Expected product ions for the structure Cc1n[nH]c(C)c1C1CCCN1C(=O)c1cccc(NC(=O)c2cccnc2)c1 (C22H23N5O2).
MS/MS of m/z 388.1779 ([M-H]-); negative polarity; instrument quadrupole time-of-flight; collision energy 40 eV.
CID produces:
**strong (30-100%)** 161.036 [C8H5N2O2-], 252.079 [C14H10N3O2-], 309.136 [C17H17N4O2-], 388.179 [C22H22N5O2-]
**medium (5-30%)** 78.035 [C5H4N-], 118.031 [C7H4NO-], 173.036 [C9H5N2O2-], 190.098 [C10H12N3O-], 196.063, 240.076 [C13H10N3O2-], 310.135
Collision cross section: 193.3
